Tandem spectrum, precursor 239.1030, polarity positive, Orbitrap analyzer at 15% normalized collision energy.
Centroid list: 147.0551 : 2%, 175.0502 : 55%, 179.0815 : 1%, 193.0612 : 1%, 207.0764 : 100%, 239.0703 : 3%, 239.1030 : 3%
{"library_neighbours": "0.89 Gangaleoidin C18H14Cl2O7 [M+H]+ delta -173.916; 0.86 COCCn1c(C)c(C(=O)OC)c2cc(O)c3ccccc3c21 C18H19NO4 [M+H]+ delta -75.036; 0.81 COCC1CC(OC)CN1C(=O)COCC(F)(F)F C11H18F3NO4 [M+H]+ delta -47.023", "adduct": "[M+H]+", "formula": "C11H14N2O4", "fragments": "207.0764 C10H11N2O3+, 175.0502 C9H7N2O2+", "rdbe": "6", "class": "Benzenoids > Benzene and substituted derivatives", "smiles": "COC(=O)Nc1ccc(C)c(NC(=O)OC)c1", "name": "Obtucarbamate A"}
